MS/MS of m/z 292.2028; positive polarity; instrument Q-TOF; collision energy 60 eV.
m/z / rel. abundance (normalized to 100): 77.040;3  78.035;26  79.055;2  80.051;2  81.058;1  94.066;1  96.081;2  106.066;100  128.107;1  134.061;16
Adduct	[M+H]+
Formula	C16H25N3O2
Smiles	COC1CC(CN(C)C(=O)CCc2ccccn2)N(C)C1
Name	N-{[(2S,4S)-4-methoxy-1-methylpyrrolidin-2-yl]methyl}-N-methyl-3-(pyridin-2-yl)propanamide
